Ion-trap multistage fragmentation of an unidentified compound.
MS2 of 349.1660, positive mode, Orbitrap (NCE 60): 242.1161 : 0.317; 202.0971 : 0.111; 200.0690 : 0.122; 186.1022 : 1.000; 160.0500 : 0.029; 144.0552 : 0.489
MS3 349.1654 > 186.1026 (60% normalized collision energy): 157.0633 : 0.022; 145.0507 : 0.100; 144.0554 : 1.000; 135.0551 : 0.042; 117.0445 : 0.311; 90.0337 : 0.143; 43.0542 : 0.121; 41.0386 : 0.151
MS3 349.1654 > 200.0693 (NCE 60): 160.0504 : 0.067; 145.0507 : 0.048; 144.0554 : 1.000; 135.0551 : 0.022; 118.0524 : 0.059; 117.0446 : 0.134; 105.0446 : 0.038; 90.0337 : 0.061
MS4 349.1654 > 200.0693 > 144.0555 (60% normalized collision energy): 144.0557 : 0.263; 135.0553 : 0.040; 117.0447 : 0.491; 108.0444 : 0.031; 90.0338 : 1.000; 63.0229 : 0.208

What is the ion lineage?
C20H21N4O2+ -(C10H13O)-> C10H8N4O+
1. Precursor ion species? [M+H]+
2. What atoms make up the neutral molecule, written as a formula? C20H20N4O2
3. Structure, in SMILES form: CCCn1cnc2cc(-c3noc(COc4cccc(C)c4)n3)ccc21
4. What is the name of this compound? 5-{5-[(3-METHYLPHENOXY)METHYL]-1,2,4-OXADIAZOL-3-YL}-1-PROPYL-1H-1,3-BENZODIAZOLE
